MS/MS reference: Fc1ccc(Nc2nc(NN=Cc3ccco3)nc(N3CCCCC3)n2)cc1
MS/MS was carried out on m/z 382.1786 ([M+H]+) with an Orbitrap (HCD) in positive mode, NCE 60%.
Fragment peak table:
84.0803 [96]
111.0912 [55]
137.0506 [59]
153.1129 [33]
162.0456 [31]
179.0723 [54]
204.0675 [63]
233.0942 [35]
245.0939 [41]
259.1095 [100]
287.1410 [72]
289.1566 [32]
